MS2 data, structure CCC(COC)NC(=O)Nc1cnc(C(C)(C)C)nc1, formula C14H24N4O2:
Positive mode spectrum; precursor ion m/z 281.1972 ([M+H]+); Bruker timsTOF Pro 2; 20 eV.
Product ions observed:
+++ [> 30 %] at m/z 281.198 [C14H25N4O2+]	178.098 [C9H12N3O+].
++ [5–30 %] at m/z 198.125	152.119 [C8H14N3+]	104.107 [C5H14NO+].
CCS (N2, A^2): 173.8
